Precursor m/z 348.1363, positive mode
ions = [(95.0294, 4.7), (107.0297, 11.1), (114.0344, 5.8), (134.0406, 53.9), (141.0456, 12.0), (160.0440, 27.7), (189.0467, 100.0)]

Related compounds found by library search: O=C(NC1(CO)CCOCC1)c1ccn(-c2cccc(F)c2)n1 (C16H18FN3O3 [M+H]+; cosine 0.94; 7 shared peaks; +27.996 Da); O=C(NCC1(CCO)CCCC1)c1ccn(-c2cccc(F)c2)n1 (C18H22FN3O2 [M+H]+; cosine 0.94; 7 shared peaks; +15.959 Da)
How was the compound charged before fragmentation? [M+H]+
Possible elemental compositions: C17H18FN3O4 (+2.6 ppm), C12H21N5O5S (+7.7 ppm), C15H26ClN3S2 (+9.7 ppm); 74 CHNOPSFCl formulas within 10 ppm
Neutral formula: C17H18FN3O4
Anyone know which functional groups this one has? carboxylic acid, amide, benzene ring, pyrazole, aryl fluoride
Structure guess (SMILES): C1CC(N(CC(=O)O)C(=O)c2ccn(-c3cccc(F)c3)n2)CCO1
Which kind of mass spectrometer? Bruker timsTOF Pro 2
CE: 60 eV
Collision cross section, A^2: 181.2
